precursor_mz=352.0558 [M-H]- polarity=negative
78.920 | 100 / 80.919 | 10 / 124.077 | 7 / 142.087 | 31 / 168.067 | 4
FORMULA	C16H20BrNO3
FRAGMENTS	168.067 C8H10NO3-, 142.087 C7H12NO2-, 124.077 C7H10NO-, 78.920 Br-
RDBE	7
SMILES	Cc1ccc(CC(=O)NC2CCC(C(=O)O)CC2)cc1Br
NAME	4-[2-(3-bromo-4-methylphenyl)acetamido]cyclohexane-1-carboxylic acid
INSTRUMENT	Bruker timsTOF Pro 2
COLLISION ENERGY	60 eV
CCS	178.4
